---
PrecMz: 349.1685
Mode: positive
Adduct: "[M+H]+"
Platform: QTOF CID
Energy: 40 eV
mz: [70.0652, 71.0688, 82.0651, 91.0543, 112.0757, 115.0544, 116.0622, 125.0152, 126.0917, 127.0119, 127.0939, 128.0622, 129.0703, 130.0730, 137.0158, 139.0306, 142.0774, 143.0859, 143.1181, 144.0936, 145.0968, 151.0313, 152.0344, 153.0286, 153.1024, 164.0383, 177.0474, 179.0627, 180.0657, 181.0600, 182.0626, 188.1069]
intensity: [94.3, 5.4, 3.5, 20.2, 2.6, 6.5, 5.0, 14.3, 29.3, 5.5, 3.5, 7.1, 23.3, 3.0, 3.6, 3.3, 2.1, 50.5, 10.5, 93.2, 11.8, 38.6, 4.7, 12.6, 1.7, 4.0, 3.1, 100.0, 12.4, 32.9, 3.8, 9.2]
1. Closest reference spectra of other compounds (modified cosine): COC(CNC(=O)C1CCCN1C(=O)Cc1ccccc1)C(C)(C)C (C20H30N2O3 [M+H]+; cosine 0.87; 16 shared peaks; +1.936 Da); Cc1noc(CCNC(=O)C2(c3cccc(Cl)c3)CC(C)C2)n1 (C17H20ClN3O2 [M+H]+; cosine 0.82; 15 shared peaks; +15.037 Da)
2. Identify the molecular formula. C19H25ClN2O2
3. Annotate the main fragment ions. 179.0627 C11H12Cl+; 144.0936 C11H12+; 70.0652 C4H8N+
4. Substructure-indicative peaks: 125.0152 = chlorobenzyl
5. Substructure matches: amide, lactam, benzene ring, aryl chloride
6. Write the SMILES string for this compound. CC1CC(C(=O)NCC2CCN(C)C(=O)C2)(c2cccc(Cl)c2)C1
7. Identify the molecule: 1-(3-chlorophenyl)-3-methyl-N-[(1-methyl-2-oxopiperidin-4-yl)methyl]cyclobutane-1-carboxamide
